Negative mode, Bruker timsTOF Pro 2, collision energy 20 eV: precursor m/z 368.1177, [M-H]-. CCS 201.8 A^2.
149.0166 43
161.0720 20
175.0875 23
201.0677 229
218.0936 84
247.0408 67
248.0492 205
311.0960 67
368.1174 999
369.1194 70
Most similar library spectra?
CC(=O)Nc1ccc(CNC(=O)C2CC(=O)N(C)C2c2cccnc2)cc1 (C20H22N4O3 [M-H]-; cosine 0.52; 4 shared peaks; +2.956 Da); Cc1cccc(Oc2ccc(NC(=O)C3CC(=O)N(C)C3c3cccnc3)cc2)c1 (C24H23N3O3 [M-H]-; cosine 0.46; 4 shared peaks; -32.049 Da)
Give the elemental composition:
C20H20ClN3O2
Give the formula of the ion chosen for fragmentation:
C20H19ClN3O2-
Identify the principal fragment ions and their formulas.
311.0960 C18H16ClN2O-, 248.0492 C13H11ClNO2-, 247.0408 C13H10ClNO2-, 218.0936 C11H12N3O2-, 201.0677 C11H9N2O2-, 149.0166 C9H6Cl-
Which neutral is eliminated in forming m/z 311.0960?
C2H3NO
Compound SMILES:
CN1C(=O)CC(C(=O)NC2CC2c2ccccc2Cl)C1c1cccnc1
